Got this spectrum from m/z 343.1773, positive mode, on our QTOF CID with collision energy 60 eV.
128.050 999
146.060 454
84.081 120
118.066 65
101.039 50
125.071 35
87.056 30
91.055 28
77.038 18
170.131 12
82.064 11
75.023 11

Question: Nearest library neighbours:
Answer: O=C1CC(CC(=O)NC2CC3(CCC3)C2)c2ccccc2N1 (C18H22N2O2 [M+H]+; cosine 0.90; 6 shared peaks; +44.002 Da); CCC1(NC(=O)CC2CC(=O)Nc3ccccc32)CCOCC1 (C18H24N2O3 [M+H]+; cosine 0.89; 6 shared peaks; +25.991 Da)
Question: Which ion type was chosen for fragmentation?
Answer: [M+H]+
Question: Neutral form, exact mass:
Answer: 342.1692
Question: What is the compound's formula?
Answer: C18H22N4O3
Question: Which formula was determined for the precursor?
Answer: C18H23N4O3+
Question: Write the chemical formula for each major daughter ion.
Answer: 146.060 C9H8NO+; 128.050 C9H6N+; 84.081 C5H10N+
Question: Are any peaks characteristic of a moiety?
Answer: 91.055 = benzyl/tropylium, 84.081 = tetrahydropyridinium (piperidine type)
Question: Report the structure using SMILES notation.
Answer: O=C1CC(C(=O)N2CCC(N3CCNC3=O)CC2)c2ccccc2N1
Question: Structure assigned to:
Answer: 4-[4-(2-oxoimidazolidin-1-yl)piperidine-1-carbonyl]-1,2,3,4-tetrahydroquinolin-2-one
